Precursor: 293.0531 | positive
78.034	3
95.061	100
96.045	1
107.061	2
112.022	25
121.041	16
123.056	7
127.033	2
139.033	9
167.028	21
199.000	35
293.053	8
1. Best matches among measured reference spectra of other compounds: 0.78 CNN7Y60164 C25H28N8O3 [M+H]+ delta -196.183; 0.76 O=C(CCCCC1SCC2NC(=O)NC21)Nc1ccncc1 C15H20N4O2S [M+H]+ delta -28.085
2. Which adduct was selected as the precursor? [M+H]+
3. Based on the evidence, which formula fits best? C12H12N4OS2
4. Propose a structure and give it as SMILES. O=C(CSc1nnc(C2CC2)s1)Nc1ccncc1
5. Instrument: Bruker timsTOF Pro 2
6. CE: stepped 20/40/60 eV
7. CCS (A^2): 168.7
